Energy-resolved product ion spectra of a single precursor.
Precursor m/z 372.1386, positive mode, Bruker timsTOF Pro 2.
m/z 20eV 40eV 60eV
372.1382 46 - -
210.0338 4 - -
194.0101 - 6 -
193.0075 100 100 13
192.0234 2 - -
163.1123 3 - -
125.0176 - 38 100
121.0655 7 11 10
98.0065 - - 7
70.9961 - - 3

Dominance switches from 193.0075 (C8H5N2O2S+) to 125.0176 (C5H5N2S+) across the collision energy range.
ADDUCT: [M+H]+
FRAGMENTS: 193.0075 C8H5N2O2S+; 125.0176 C5H5N2S+; 121.0655 C8H9O+
FORMULA: C19H21N3O3S
SMILES: COc1ccc(CCC(C)NC(=O)c2cnc3scc(C)n3c2=O)cc1
